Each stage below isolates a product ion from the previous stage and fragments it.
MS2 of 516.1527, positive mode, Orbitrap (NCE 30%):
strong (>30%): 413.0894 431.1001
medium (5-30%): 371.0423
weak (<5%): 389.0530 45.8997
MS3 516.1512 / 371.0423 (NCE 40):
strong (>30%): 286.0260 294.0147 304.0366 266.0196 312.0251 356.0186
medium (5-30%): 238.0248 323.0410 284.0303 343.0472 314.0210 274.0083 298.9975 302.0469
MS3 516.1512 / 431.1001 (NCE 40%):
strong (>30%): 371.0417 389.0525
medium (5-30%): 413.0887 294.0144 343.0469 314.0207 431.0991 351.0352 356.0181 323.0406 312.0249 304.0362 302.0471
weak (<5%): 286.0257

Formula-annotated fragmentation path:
C21H25F3N5O5S+, minus C7H15NO2 gives C14H10F3N4O3S+
1. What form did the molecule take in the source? [M+H]+
2. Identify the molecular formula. C21H24F3N5O5S
3. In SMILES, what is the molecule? Cc1[nH]nc(C(F)(F)F)c1Cc1sc2c(c1C(=O)N1CC(C)(O)CO1)c(=O)n(C)c(=O)n2C(C)C
